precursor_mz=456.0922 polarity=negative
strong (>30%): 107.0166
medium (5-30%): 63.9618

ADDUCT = [M+Cl]-
FORMULA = C20H24ClN3O3S
FRAGMENTS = 107.0166 C3H7O2S-, 63.9618 O2S-
GROUPS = aniline nitrogen, sulfonamide, urea, benzene ring, aryl chloride
SMILES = CCCS(=O)(=O)N1CCCc2cc(NC(=O)NCc3ccc(Cl)cc3)ccc21
INSTRUMENT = Orbitrap ID-X
COLLISION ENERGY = NCE 30%
